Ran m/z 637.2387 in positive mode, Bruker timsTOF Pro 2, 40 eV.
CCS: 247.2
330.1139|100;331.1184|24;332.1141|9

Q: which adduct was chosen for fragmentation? [2M+Na]+
Neutral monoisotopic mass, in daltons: 307.1242
Elemental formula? C16H21NO3S
Identify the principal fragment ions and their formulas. 330.1139 C16H21NNaO3S+
